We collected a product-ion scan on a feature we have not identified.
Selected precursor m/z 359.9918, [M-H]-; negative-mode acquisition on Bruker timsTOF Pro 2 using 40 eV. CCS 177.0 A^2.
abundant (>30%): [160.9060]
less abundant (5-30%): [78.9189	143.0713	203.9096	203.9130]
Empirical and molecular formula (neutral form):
C13H16BrNO4S
Compound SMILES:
O=C(NCC(C(=O)O)C1CCOCC1)c1cc(Br)cs1
